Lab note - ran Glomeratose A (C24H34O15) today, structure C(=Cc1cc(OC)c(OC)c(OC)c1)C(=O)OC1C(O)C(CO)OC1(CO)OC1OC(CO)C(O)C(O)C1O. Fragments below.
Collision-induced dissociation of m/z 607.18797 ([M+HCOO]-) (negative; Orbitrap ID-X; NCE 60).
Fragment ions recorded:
strong (>30%): 59.01338 71.01340 237.07702
medium (5-30%): 83.01345 85.02905 87.00836 89.02401 101.02407 103.05496 113.02415 131.04995 133.06559
